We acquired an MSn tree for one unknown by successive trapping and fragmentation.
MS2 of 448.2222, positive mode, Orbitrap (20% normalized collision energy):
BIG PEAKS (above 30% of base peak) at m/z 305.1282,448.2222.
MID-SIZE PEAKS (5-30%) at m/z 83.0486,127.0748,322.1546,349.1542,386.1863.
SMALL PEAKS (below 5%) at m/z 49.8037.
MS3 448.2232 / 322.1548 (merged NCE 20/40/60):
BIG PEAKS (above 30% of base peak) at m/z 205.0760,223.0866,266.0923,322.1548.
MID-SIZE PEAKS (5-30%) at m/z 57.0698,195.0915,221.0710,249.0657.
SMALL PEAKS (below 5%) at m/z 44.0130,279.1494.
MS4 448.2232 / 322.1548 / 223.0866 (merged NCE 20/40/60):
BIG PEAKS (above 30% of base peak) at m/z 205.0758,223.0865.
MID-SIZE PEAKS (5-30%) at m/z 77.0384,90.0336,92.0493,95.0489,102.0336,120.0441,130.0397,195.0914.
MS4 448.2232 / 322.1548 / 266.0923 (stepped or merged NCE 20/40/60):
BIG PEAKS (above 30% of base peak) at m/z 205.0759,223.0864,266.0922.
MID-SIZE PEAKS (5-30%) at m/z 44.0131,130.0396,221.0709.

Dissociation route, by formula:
C26H30N3O4+, minus C7H10O2 gives C19H20N3O2+, minus C5H9NO gives C14H11N2O+
C26H30N3O4+, minus C7H10O2 gives C19H20N3O2+, minus C4H8 gives C15H12N3O2+
Adduct: [M+H]+
Formula: C26H29N3O4
Class: Organoheterocyclic compounds > Piperidines
Smiles: C1CC2(CCN1C(=O)c1ccc(-c3nc4ccccc4n(CC(C)C)c3=O)cc1)OCCO2
Name: 3-(4-{1,4-DIOXA-8-AZASPIRO[4.5]DECANE-8-CARBONYL}PHENYL)-1-(2-METHYLPROPYL)-1,2-DIHYDROQUINOXALIN-2-ONE
